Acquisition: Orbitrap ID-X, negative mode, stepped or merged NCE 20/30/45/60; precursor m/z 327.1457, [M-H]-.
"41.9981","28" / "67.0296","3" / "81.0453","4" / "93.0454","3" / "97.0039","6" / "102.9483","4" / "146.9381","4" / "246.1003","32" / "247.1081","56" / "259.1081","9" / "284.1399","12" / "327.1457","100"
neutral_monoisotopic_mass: 328.1535
Which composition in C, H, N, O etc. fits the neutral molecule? C17H20N4O3
Main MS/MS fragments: 247.1081 C13H15N2O3-; 246.1003 C13H14N2O3-; 41.9981 CNO-
Canonical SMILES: O(C)c1cccc(CCCN2C(=O)NC(Cc3cnc[nH]3)C2=O)c1
